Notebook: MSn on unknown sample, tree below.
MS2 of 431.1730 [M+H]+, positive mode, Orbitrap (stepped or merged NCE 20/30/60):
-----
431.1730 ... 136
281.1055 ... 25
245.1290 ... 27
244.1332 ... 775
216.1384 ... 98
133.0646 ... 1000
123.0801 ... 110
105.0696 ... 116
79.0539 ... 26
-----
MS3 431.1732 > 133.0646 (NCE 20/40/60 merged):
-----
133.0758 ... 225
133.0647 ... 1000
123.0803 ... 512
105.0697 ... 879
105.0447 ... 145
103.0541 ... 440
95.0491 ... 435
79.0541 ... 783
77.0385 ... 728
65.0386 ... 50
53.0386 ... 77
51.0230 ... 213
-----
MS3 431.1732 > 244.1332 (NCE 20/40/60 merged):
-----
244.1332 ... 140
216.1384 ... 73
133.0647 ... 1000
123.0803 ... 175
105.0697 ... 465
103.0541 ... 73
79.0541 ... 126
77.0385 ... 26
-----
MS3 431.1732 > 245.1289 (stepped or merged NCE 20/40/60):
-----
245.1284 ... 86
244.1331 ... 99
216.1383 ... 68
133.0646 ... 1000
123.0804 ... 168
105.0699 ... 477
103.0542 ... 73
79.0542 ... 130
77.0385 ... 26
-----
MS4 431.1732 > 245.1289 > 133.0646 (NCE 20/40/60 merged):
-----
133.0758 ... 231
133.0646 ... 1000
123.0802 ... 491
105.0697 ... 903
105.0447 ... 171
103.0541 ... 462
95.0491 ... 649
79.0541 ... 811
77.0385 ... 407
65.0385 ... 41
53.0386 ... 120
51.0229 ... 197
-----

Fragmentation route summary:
C23H28ClN2O4+ -(C14H19ClN2O3)-> C9H9O+
C23H28ClN2O4+ -(C8H10ClNO2)-> C15H18NO2+
C23H28ClN2O4+ -(C9H11ClO2)-> C14H17N2O2+ -(C5H8N2O)-> C9H9O+
Provide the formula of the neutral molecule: C23H27ClN2O4
Give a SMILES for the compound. Cc1cc(C)cc(C(=O)N2CCCC(C(=O)Nc3cc(Cl)c(OC)cc3OC)C2)c1
